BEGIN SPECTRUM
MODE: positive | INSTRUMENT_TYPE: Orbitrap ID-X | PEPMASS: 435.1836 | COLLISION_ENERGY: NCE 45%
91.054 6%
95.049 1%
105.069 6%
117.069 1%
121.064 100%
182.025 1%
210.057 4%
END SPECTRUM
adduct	[M+H]+
formula	C24H26N4O2S
groups	methoxy; thioether; benzene ring; pyrazole; pyrimidine
smiles	C(Sc1nc2c(C)nn(CC)c2c(=O)n1CCc1ccccc1)c1cccc(OC)c1
